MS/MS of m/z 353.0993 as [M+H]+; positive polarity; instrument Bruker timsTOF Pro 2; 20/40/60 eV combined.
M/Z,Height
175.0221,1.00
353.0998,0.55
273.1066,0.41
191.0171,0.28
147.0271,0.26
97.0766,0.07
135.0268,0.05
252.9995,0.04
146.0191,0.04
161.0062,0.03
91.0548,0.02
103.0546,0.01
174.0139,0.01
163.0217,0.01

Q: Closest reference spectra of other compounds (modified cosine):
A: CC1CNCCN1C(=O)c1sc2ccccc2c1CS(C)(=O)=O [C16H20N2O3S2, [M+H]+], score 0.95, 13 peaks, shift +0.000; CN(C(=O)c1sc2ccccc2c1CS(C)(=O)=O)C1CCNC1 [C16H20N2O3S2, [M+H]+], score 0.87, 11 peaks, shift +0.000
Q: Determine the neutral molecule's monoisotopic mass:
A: 352.0915
Q: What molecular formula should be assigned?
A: C16H20N2O3S2
Q: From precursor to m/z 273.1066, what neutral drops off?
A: CH4O2S
Q: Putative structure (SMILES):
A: CC1CN(C(=O)c2sc3ccccc3c2CS(C)(=O)=O)CCN1
Q: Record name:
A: 1-[3-(methanesulfonylmethyl)-1-benzothiophene-2-carbonyl]-3-methylpiperazine
